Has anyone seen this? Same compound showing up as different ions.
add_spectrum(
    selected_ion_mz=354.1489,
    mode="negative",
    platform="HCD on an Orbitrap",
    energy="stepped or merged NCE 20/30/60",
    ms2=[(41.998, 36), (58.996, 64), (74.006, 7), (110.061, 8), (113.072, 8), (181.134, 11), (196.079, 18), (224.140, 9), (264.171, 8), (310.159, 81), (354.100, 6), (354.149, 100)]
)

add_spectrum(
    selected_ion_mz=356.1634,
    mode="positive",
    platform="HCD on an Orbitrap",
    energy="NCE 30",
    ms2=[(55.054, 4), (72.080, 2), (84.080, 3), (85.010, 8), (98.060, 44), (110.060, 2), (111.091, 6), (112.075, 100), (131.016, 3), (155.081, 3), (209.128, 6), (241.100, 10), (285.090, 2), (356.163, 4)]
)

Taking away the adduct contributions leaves 355.1562 from 354.1489 as [M-H]-, 355.1561 from 356.1634 as [M+H]+.
Q: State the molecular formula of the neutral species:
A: C16H25N3O4S
Q: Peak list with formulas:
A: from the [M+H]+ precursor, 241.100 C11H17N2O2S+; 112.075 C6H10NO+; 111.091 C6H11N2+; 98.060 C5H8NO+; 85.010 C4H5S+
Q: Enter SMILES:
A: C(=O)(O)C1CC(NC(=O)C2CCN(C(=O)N3CCCC3)CC2)CS1
